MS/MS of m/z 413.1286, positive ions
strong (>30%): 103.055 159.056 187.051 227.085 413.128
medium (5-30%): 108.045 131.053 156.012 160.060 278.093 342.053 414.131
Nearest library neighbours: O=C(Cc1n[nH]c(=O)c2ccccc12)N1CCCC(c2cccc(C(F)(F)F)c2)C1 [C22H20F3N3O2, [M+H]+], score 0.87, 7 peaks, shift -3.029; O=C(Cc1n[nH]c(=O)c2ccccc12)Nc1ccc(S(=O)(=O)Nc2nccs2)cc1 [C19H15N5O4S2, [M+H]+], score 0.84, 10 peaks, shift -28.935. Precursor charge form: [M+H]+. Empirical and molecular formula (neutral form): C20H20N4O4S. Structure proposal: O=C(Cc1n[nH]c(=O)c2ccccc12)Nc1ccc(S(=O)(=O)N2CCCC2)cc1. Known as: 2-(4-oxo-3,4-dihydrophthalazin-1-yl)-N-[4-(pyrrolidine-1-sulfonyl)phenyl]acetamide. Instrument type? Bruker timsTOF Pro 2. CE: stepped 20/40/60 eV. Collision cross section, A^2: 202.1.
